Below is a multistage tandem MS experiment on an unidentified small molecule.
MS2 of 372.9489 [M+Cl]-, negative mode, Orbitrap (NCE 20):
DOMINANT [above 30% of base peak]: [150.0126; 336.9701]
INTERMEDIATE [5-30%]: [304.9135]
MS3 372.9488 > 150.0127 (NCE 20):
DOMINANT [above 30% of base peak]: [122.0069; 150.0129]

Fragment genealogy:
C13H8Cl3N4OS- -(C7H4Cl3NO)-> C6H4N3S-
Formula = C13H8Cl2N4OS
Name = BTdCPU
Smiles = O=C(Nc1ccc(Cl)c(Cl)c1)Nc1ccc2nnsc2c1
